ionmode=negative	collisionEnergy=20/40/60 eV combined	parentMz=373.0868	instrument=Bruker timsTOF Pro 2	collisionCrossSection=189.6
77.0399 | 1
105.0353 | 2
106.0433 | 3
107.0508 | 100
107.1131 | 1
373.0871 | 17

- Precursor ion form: [M-H]-
- Provide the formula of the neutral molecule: C18H18N2O5S
- Parent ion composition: C18H17N2O5S-
- Suggested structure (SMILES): Cc1ccc(OCCNS(=O)(=O)c2ccc3c(c2)C(=O)N(C)C3=O)cc1
